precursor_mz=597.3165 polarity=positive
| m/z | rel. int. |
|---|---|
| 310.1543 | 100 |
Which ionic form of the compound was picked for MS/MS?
[2M+Na]+
Formula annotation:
C16H21N3O2
State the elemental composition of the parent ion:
C32H42N6NaO4+
What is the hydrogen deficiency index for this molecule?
8
Structure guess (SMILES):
Cc1cc(NC(=O)C23CC4CC(CC(C4)C2)C3)nc(=O)[nH]1
Instrument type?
Bruker timsTOF Pro 2
CE:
20/40/60 eV combined
Collision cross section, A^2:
255.8
